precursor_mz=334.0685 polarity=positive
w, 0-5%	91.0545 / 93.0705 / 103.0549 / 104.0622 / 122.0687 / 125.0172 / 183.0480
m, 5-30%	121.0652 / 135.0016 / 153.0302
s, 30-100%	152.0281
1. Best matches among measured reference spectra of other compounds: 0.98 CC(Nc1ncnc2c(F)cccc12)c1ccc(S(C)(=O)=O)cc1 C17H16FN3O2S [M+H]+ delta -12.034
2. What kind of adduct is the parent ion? [M+H]+
3. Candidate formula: C15H15N3O2S2
4. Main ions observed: 152.0281 C6H6N3S+, 135.0016 C6H3N2S+
5. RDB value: 10
6. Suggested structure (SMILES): CC(Nc1ncnc2ccsc12)c1ccc(S(C)(=O)=O)cc1
7. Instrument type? Bruker timsTOF Pro 2
8. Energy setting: 40 eV
9. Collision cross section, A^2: 184.3
